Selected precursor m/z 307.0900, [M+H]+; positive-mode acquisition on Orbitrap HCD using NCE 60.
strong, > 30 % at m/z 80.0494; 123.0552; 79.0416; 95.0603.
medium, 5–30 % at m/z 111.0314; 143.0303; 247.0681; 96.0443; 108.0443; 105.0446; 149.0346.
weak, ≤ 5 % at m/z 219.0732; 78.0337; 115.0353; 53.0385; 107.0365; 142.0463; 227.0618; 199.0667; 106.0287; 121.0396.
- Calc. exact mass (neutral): 306.0816
- Parent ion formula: C15H13F2N2O3+
- Annotated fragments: 123.0552 C6H7N2O+, 80.0494 C5H6N+, 79.0416 C5H5N+
- Which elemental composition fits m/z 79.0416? C5H5N+
- Neutral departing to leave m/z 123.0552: C9H6F2O2
- Assigned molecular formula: C15H12F2N2O3
- IHD? 10
- Contained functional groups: carboxylic acid, amide, benzene ring, pyridine, aryl fluoride
- 2D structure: O=C(O)CC(NC(=O)c1ccncc1)c1ccc(F)cc1F
